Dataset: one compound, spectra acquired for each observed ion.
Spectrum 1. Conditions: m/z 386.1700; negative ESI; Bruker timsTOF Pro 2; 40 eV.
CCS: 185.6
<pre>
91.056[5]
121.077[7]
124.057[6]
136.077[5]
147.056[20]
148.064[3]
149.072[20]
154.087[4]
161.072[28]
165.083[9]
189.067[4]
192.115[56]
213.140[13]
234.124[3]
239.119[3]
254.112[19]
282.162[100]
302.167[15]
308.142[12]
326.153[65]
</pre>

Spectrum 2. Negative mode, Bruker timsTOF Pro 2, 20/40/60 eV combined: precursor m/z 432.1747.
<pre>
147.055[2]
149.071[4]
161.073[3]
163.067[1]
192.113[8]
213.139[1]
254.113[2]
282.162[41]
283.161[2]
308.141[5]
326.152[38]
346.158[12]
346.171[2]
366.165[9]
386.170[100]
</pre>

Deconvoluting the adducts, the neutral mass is 387.1773 from 386.1700 as [M-H]-, 387.1765 from 432.1747 as [M+HCOO]-.
formula	C18H24F3N3O3
fragments	from the [M+HCOO]- precursor, 386.170 C18H23F3N3O3-; 192.113 C10H14N3O-; 161.073 C9H9N2O-; 149.071 C8H9N2O-
smiles	Cc1nn(CC(F)(F)F)c(C)c1C(C)C(=O)NC1CC2CC(C(=O)O)CC21
